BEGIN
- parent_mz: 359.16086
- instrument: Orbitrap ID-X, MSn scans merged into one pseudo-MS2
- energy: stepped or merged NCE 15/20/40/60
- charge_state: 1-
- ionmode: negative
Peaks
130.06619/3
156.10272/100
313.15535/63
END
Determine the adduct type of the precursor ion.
[M+HCOO]-
Exact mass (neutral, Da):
314.1630
Molecular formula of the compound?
C18H22N2O3
Major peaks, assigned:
313.15535 C18H21N2O3-, 156.10272 C8H14NO2-
Which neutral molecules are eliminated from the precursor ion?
CH2O2 (formic acid from the adduct) to 313.15535
What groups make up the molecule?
carboxylic acid, amide, benzene ring, indole, piperidine
Canonical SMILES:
Cc1[nH]c2ccccc2c1C(=O)N1CCCC(CCC(=O)O)C1
